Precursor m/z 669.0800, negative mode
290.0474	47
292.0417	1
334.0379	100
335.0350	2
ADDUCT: [2M-H]-
NEUTRAL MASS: 335.0439
FORMULA: C13H12F3NO4S
INSTRUMENT: Bruker timsTOF Pro 2
COLLISION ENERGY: 20 eV
CCS: 231.0
